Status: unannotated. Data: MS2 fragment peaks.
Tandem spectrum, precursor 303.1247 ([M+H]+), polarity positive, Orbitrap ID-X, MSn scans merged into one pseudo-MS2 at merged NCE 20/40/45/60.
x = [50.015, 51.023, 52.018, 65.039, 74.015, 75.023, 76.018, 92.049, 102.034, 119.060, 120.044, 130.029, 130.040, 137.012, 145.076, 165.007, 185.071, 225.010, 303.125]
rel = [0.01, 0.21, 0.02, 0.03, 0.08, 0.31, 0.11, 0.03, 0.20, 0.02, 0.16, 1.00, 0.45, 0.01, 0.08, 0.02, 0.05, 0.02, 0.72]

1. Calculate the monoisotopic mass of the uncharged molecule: 302.1168
2. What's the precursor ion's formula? C18H15N4O+
3. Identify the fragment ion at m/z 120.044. C7H6NO+
4. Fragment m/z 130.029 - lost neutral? C10H11N3
5. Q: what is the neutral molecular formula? C18H14N4O
6. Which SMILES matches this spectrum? N#Cc1cccc(C(=O)N2CC(n3cnc4ccccc43)C2)c1
